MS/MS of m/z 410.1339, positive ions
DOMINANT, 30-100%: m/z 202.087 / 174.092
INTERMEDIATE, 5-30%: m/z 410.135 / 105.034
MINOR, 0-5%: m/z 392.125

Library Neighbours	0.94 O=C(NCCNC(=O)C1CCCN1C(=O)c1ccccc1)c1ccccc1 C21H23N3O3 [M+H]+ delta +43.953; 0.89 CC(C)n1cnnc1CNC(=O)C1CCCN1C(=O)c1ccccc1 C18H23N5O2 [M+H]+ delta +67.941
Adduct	[M+H]+
Formula	C22H20FN3O2S
Fragments	202.087 C12H12NO2+; 174.092 C11H12NO+
Smiles	O=C(Nc1ncc(Cc2ccc(F)cc2)s1)C1CCCN1C(=O)c1ccccc1
Instrument	Bruker timsTOF Pro 2
Collision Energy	20 eV
Ccs	200.8
